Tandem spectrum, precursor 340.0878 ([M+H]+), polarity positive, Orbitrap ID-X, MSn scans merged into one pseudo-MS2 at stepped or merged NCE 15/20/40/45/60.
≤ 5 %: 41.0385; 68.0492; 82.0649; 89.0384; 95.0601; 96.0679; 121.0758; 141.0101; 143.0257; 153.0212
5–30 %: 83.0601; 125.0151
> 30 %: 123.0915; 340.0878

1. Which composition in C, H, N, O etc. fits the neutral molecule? C15H18ClN3O2S
2. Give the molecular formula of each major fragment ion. 125.0151 C7H6Cl+, 123.0915 C7H11N2+, 83.0601 C4H7N2+
3. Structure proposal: Cc1c(Cl)cccc1S(=O)(=O)N1CC(Cn2ccnc2C)C1
